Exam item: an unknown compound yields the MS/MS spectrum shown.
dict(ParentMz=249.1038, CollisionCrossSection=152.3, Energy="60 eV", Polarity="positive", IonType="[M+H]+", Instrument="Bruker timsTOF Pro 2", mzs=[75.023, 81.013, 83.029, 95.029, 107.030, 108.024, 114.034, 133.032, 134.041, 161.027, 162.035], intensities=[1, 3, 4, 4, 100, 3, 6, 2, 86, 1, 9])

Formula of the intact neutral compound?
C13H13FN2O2
What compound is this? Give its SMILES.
Cc1oc(-c2ccccc2F)nc1C(=O)N(C)C
